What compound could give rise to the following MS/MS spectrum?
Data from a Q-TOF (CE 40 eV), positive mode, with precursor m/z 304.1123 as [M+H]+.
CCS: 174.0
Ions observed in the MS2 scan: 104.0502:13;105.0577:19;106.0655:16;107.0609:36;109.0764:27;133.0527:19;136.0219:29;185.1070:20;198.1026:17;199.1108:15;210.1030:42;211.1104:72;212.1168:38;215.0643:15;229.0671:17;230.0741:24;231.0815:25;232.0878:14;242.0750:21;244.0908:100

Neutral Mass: 303.1041
Precursor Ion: C15H18N3O2S+
Formula: C15H17N3O2S
Groups: amide; methoxy; benzene ring; pyrimidine
Smiles: COCC(=O)Nc1ccc(Sc2nc(C)cc(C)n2)cc1
